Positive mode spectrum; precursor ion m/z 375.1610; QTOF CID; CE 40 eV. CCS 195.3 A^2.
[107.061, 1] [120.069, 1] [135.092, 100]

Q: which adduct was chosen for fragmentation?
[M+H]+
Monoisotopic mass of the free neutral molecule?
374.1525
Which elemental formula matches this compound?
C17H22N6O2S
Can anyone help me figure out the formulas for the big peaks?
135.092 C8H11N2+
Give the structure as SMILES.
Cc1nn(C)c2ncc(S(=O)(=O)N(C)Cc3cn4c(n3)CCCC4)cc12
